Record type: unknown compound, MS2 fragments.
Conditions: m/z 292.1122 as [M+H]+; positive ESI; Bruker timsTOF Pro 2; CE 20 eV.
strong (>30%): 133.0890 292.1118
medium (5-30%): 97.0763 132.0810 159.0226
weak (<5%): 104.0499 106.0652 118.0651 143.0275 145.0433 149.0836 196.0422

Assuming [M+H]+, what neutral mass results? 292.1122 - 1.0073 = 291.1049 Da.
Of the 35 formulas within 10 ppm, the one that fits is C14H17N3O2S (+2.7 ppm, RDBE 8).
Reading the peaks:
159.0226 C5H7N2O2S+, loss of C9H11N
133.0890 C9H11N+, loss of C5H7N2O2S
132.0810 C9H10N+, loss of C5H8N2O2S
97.0763 C5H9N2+, loss of C9H9NO2S
Which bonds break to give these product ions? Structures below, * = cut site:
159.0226 *S(=O)(=O)c1cn(C)c(C)n1
133.0890 *N(CC=C)c1ccccc1
132.0810 *N(CC=C)c1ccccc1
97.0763 *c1cn(C)c(C)n1
Formula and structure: C14H17N3O2S; c1c(S(=O)(=O)N(CC=C)c2ccccc2)nc(C)n1C
